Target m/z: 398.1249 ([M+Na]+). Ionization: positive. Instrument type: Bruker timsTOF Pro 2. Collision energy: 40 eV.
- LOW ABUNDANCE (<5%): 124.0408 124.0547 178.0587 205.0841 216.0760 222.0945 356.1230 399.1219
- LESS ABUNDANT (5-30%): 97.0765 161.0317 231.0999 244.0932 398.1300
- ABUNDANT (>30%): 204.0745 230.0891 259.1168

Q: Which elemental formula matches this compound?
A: C19H22ClN3O3
Q: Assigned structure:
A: Clc1ccccc1C1CN(C(=O)c2cc3n(n2)CCCO3)C(C)(C)CO1
